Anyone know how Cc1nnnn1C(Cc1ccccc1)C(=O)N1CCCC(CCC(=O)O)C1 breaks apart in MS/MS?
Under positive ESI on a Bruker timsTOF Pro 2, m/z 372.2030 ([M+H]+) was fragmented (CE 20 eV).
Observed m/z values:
- strong, 30-100%: 140.1075 [C8H14NO+],156.1023 [C8H14NO2+],316.2028
- medium, 5-30%: 96.0811 [C6H10N+],159.0922,166.0870 [C9H12NO2+],253.1429,260.1656 [C16H22NO2+],270.1492 [C17H20NO2+],287.1762,288.1600 [C17H22NO3+],313.1551,344.1979,372.2031 [C19H26N5O3+]
- weak, 0-5%: 138.0918 [C8H12NO+],184.0974 [C9H14NO3+]
